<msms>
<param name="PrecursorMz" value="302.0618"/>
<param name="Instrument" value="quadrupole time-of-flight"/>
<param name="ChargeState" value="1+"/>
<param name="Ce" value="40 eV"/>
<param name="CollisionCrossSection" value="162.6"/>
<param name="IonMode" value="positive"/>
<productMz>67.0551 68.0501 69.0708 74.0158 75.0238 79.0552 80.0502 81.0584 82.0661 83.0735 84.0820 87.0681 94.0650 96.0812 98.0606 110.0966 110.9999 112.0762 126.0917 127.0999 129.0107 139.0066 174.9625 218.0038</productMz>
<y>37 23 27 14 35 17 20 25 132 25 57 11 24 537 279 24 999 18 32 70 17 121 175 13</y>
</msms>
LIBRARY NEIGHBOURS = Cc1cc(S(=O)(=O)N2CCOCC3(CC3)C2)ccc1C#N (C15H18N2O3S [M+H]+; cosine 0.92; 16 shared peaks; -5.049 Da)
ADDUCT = [M+H]+
NEUTRAL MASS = 301.0539
FORMULA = C13H16ClNO3S
PRECURSOR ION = C13H17ClNO3S+
FRAGMENTS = 110.9999 C6H4Cl+; 98.0606 C5H8NO+; 96.0812 C6H10N+
SMILES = O=S(=O)(c1ccc(Cl)cc1)N1CCOC2(CCC2)C1
